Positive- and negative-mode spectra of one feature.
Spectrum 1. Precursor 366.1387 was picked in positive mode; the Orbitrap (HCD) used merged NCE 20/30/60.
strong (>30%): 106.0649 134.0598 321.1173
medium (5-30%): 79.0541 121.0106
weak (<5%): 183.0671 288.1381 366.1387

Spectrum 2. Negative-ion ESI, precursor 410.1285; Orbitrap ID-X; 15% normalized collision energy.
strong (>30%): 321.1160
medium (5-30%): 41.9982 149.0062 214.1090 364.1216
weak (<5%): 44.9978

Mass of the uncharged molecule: 365.1314 from 366.1387 as [M+H]+; 365.1303 from 410.1285 as [M+HCOO]-.
Provide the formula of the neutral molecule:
C19H19N5OS
Label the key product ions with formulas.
from the [M+H]+ precursor, 321.1173 C18H17N4S+; 134.0598 C8H8NO+; 121.0106 C7H5S+; 106.0649 C7H8N+; 79.0541 C6H7+
Translate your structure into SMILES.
CCc1c(C#N)c(SC(C(N)=O)c2ccccc2)nc(N(C)C)c1C#N
